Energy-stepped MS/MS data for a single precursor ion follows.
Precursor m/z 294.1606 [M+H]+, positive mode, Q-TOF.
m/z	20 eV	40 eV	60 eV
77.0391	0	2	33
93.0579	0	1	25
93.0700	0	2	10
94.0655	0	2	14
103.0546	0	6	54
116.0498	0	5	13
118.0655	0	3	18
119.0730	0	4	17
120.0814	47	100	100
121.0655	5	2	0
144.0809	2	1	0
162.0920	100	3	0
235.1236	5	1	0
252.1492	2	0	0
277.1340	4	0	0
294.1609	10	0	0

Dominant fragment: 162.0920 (C10H12NO+) at low energy, 120.0814 (C8H10N+) at high energy.
FRAGMENTS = 162.0920 C10H12NO+; 120.0814 C8H10N+; 119.0730 C8H9N+; 118.0655 C8H8N+; 116.0498 C8H6N+; 103.0546 C8H7+; 94.0655 C6H8N+; 93.0579 C6H7N+
FORMULA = C18H19N3O
SMILES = CC(=O)Nc1ccc(CCNCc2ccc(C#N)cc2)cc1
NAME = N-[4-(2-{[(4-cyanophenyl)methyl]amino}ethyl)phenyl]acetamide
